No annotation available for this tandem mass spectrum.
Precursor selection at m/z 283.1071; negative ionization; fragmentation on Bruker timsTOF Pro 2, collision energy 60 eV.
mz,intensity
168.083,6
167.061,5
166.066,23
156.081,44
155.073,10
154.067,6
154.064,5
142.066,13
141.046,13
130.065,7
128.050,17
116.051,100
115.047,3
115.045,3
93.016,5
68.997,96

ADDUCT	[M-H]-
FORMULA	C14H15F3N2O
GROUPS	amide; benzene ring; indole; trifluoromethyl
SMILES	O=C(CCCc1c[nH]c2ccccc12)NCC(F)(F)F
